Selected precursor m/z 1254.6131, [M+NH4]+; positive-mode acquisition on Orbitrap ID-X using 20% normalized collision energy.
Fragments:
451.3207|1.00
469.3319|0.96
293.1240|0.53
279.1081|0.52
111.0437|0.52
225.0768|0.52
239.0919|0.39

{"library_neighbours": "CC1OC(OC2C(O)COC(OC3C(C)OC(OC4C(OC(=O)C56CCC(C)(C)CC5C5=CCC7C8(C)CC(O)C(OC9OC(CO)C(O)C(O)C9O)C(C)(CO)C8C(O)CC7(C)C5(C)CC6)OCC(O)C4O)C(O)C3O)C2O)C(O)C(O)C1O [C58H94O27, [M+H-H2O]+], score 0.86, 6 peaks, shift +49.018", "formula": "C58H92O28", "fragments": "293.1240 C12H21O8+; 279.1081 C11H19O8+; 111.0437 C6H7O2+", "np_class": "Terpenoids / Triterpenoids / Oleanane triterpenoids", "name": "Butyroside C", "smiles": "CC1OC(OC2C(O)COC(OC3C(C)OC(OC4C(OC(=O)C56CCC(C)(C)CC5C5=CCC7C8(C)CC(O)C(OC9OC(C(=O)O)C(O)C(O)C9O)C(C)(CO)C8C(O)CC7(C)C5(C)CC6)OCC(O)C4O)C(O)C3O)C2O)C(O)C(O)C1O", "reported_from": "Mimusops laurifolia, Mimusops elengi"}
